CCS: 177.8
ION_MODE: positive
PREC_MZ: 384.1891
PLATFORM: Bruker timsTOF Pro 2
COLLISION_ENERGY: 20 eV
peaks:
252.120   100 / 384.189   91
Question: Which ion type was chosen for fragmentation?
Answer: [M+H]+
Question: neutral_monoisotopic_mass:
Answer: 383.1809
Question: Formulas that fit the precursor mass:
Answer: C22H23F2N3O (+2.4 ppm), C17H23F6N3 (+5.8 ppm), C21H25N3O4 (-7.0 ppm); 66 CHNOPSFCl formulas within 10 ppm
Question: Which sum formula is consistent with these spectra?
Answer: C22H23F2N3O
Question: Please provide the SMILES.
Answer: Cc1nc2ccccc2n1CC1CCCN1C(=O)CCc1cc(F)ccc1F
